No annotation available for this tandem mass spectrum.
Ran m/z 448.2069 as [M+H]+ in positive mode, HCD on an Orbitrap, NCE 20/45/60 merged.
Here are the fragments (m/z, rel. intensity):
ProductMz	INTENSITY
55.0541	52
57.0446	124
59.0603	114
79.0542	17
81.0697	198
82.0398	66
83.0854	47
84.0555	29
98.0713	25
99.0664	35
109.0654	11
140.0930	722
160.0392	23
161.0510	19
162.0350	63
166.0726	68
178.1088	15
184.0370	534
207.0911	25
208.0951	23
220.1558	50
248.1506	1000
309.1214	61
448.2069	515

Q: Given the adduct [M+H]+, what is the neutral mass? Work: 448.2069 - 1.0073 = 447.1996 Da.
formula_candidates=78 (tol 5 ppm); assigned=C21H24F3N7O; error=+0.4 ppm; rdbe=12
Main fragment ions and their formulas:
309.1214 C16H16F3N2O+, loss of C5H9N5
248.1506 C12H18N5O+, loss of C9H7F3N2
184.0370 C9H5F3N+, loss of C12H20N6O
140.0930 C5H10N5+, loss of C16H15F3N2O
81.0697 C6H9+, loss of C15H16F3N7O
Rough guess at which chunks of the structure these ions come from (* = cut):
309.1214 *C1CCCC(C(=O)NCc2ccc(C#N)cc2C(F)(F)F)C1
248.1506 *C(=O)C1CCCC(Nc2nc(C)nc(NC)n2)C1
184.0370 *Cc1ccc(C#N)cc1C(F)(F)F
140.0930 *Nc1nc(C)nc(NC)n1
ID: FC(F)(F)c1cc(C#N)ccc1CNC(=O)C1CCCC(Nc2nc(C)nc(NC)n2)C1  FORMULA: C21H24F3N7O
